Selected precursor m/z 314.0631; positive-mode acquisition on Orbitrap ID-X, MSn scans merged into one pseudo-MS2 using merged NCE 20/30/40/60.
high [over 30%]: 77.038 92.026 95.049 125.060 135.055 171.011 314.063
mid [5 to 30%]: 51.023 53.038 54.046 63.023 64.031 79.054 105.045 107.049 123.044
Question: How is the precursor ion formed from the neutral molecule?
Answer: [M+H]+
Question: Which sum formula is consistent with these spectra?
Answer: C12H15N3O3S2
Question: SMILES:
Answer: COc1ccc(S(=O)(=O)Nc2nnc(C(C)C)s2)cc1
Question: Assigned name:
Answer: N-(5-isopropyl-1,3,4-thiadiazol-2-yl)-4-methoxybenzenesulfonamide
